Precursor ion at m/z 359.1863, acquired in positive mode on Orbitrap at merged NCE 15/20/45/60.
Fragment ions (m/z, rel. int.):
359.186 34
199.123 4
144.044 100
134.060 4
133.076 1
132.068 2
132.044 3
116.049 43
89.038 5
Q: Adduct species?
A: [M+H]+
Q: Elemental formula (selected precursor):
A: C22H23N4O+
Q: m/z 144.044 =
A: C9H6NO+
Q: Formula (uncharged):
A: C22H22N4O
Q: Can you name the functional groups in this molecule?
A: amide; nitrile; benzene ring; piperidine; imidazole
Q: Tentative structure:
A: Cc1cc(C#N)ccc1C(=O)N1CCC(Cc2nc3ccccc3[nH]2)CC1
Q: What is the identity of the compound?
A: 4-{4-[(1H-1,3-benzodiazol-2-yl)methyl]piperidine-1-carbonyl}-3-methylbenzonitrile
